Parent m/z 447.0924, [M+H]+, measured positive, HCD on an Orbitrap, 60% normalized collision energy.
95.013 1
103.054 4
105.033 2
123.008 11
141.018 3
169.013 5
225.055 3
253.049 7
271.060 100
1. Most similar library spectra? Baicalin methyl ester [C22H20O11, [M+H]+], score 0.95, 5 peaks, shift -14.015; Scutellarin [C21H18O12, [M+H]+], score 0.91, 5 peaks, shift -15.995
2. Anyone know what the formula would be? C21H18O11
3. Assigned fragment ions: 271.060 C15H11O5+; 253.049 C15H9O4+; 141.018 C6H5O4+; 123.008 C6H3O3+
4. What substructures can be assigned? carboxylic acid; phenol; alcohol; glycoside; benzene ring
5. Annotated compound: Baicalin
6. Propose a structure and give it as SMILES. O=C(O)C1OC(Oc2cc3oc(-c4ccccc4)cc(=O)c3c(O)c2O)C(O)C(O)C1O
7. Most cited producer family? Lamiaceae
